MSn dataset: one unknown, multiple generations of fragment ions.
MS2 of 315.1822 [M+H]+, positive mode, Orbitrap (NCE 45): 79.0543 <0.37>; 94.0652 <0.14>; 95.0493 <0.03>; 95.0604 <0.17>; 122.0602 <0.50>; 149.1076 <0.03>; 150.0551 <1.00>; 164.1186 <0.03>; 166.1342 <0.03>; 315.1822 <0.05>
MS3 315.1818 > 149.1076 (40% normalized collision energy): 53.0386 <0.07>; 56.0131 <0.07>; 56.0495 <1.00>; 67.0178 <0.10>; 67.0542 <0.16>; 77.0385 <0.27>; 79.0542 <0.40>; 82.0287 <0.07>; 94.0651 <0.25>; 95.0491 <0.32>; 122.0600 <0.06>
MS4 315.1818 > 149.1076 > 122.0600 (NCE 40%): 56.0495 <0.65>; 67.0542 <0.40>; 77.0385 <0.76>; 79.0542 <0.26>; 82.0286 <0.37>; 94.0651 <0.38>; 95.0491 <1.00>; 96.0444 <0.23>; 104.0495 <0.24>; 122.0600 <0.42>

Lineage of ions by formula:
C17H23N4O2+ -(C8H10N2O2)-> C9H13N2+
Q: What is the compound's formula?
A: C17H22N4O2
Q: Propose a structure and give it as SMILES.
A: CCc1cc(C(=O)N2CCC(Cc3cnn(C)c3)C2)cc(=O)[nH]1
